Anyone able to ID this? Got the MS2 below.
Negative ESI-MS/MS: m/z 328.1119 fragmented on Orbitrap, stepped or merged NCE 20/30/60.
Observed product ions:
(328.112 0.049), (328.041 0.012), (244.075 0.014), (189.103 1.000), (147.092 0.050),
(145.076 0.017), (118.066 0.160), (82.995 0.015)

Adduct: [M-H]-
Fragments: 189.103 C11H13N2O-; 147.092 C9H11N2-; 118.066 C8H8N-
Formula: C17H19N3O2S
Smiles: CC(=O)N1CCc2ccc(NC(=O)NCc3cccs3)cc2C1
